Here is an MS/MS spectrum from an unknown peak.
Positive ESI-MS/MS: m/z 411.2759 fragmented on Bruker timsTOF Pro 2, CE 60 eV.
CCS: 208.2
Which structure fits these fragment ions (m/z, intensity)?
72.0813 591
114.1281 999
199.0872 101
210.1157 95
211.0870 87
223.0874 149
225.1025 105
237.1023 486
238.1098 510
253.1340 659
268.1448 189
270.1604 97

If [M+H]+ is correct, the neutral compound is 411.2759 - 1.0073 = 410.2686 Da.
Neutral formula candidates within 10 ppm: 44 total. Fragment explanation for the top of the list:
C24H34N4O2 +1.1 ppm, 100%
C14H32F2N10O2 +2.1 ppm, 74%
C19H35ClN8 +3.2 ppm, 85%
C17H39FN6S2 +6.0 ppm, 98%
C20H30N10 +7.6 ppm, 73%
Highest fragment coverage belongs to C24H34N4O2, which deviates by +1.1 ppm and has RDBE 10.
Reading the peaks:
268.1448 C16H18N3O+, loss of C8H17NO
253.1340 C16H17N2O+, loss of C8H18N2O
238.1098 C15H14N2O+, loss of C9H21N2O
237.1023 C15H13N2O+, loss of C9H22N2O
223.0874 C14H11N2O+, loss of C10H24N2O
114.1281 C7H16N+, loss of C17H19N3O2
72.0813 C4H10N+, loss of C20H25N3O2
Fragmentation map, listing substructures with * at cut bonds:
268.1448 *N1CCC(c2nccc(-c3ccccc3OC)n2)CC1
253.1340 *CCC(CC*)c1nccc(-c2ccccc2OC)n1
114.1281 *C(CCC)NC(C)C
Solution: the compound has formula C24H34N4O2 and SMILES CCCC(NC(C)C)C(=O)N1CCC(c2nccc(-c3ccccc3OC)n2)CC1.
Positional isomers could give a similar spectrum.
